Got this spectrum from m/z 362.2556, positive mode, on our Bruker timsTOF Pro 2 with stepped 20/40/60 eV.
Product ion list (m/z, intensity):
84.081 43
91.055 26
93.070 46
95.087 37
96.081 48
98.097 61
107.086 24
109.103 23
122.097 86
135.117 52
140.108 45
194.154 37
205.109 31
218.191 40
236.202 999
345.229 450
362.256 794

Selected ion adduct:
[M+H]+
Deduce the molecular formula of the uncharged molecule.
C19H31N5O2
Proposed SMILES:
NC(=O)c1ncn(C2CCN(CC3CCC4(CCCCC4)O3)CC2)c1N
